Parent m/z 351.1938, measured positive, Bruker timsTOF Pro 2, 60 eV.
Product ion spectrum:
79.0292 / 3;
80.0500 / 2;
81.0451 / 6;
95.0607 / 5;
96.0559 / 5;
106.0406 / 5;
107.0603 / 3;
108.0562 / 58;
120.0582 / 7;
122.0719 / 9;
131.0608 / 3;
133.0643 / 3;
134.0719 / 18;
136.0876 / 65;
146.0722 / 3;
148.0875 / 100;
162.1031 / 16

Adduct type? [M+H]+. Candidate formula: C19H22N6O. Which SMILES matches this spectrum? c1ccc(-c2noc(CCN3CCCN(c4cccnn4)CC3)n2)cc1.
